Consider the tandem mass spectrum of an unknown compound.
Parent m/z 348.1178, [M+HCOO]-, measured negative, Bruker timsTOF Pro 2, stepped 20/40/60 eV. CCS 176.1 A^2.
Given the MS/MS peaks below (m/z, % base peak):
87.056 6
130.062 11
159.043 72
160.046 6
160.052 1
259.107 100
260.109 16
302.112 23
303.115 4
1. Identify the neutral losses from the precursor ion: CH2O2 (formic acid from the adduct) to 302.112
2. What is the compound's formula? C13H16F3N3O2
3. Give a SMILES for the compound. C(F)(F)(F)c1ccc(CCNC(=O)C(C)NC(N)=O)cc1
